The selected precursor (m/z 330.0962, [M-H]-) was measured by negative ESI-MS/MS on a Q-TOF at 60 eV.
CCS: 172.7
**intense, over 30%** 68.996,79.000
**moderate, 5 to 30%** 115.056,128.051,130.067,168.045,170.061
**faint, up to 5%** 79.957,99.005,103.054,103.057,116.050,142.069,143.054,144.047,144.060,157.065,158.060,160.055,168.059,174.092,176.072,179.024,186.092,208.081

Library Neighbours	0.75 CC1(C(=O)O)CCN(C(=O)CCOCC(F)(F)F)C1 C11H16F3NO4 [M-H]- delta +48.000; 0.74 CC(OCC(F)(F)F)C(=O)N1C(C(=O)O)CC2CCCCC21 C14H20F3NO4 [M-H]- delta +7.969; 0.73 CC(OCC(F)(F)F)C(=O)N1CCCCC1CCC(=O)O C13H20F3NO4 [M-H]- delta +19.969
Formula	C15H16F3NO4
Fragments	170.061 C11H8NO-, 168.045 C11H6NO-, 157.065 C11H9O-, 130.067 C9H8N-, 128.051 C9H6N-, 115.056 C9H7-, 79.000 C2HF2O-, 68.996 CF3-
Smiles	CC(OCC(F)(F)F)C(=O)N1Cc2ccccc2CC1C(=O)O
